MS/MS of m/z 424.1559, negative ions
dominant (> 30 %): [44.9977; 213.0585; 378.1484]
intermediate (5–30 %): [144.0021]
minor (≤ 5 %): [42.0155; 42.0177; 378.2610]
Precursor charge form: [M+HCOO]-
Empirical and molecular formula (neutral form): C18H23ClFN5O
Can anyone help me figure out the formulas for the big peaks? 378.1484 C18H22ClFN5O-, 144.0021 C6H4ClFN-
Annotated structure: CC(C)Cn1cc(NC(=O)N2CCN(c3ccc(F)cc3Cl)CC2)cn1
Which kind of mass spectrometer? Orbitrap ID-X
Which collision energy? merged NCE 15/20/60
